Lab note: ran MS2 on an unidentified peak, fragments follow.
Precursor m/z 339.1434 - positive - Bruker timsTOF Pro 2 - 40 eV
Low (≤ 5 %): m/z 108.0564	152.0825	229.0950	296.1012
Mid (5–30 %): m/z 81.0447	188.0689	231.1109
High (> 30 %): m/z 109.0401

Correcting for [M+H]+, the parent compound comes out at 339.1434 - 1.0073 = 338.1361 Da.
Accurate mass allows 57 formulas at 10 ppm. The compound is C16H17F3N4O (+2.0 ppm, 9 rings plus double bonds).
The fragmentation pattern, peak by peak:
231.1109 C11H14F3N2+, loss of C5H4N2O
188.0689 C9H9F3N+, loss of C7H9N3O
109.0401 C5H5N2O+, loss of C11H13F3N2
81.0447 C4H5N2+, loss of C12H13F3N2O
Each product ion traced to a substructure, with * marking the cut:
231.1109 *N1CCN(c2cccc(C(F)(F)F)c2)CC1
109.0401 *C(=O)c1cnc(C)[nH]1
81.0447 *c1cnc(C)[nH]1
Note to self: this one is Cc1ncc(C(=O)N2CCN(c3cccc(C(F)(F)F)c3)CC2)[nH]1, C16H17F3N4O.
Heads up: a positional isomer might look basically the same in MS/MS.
